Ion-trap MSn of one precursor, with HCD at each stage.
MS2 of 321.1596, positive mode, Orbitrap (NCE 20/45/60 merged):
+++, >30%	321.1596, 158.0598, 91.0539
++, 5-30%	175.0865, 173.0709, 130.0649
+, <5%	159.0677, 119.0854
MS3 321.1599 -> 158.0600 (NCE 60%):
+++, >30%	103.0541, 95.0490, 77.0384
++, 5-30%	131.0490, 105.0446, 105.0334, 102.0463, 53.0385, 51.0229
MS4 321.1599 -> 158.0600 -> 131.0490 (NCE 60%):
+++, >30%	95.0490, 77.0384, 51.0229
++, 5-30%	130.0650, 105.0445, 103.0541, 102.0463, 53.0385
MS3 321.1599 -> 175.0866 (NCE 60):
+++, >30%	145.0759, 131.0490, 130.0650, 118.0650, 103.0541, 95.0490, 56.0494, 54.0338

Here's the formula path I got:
C20H21N2O2+ -(C10H13NO)-> C10H8NO+ -(CHN)-> C9H7O+
C20H21N2O2+ -(C10H10O)-> C10H11N2O+
{"adduct": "[M+H]+", "formula": "C20H20N2O2", "smiles": "C(NC(=O)C(CC)c1ccccc1)c1ccc(-c2ccoc2)nc1"}
